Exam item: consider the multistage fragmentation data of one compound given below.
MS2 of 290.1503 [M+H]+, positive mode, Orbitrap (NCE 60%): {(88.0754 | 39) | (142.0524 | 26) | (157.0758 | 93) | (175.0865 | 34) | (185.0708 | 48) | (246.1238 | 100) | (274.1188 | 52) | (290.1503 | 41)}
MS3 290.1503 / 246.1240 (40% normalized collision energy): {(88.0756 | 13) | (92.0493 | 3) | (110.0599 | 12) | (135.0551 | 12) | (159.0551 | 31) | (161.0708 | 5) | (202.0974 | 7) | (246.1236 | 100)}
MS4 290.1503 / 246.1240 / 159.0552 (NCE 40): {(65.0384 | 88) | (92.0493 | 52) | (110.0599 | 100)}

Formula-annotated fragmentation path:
C15H20N3O3+, minus C2H4O gives C13H16N3O2+, minus C4H9NO gives C9H7N2O+
{"formula": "C15H19N3O3", "smiles": "Cc1cc(C(C)O)c2nc(N3CCOCC3)cc(=O)n2c1"}
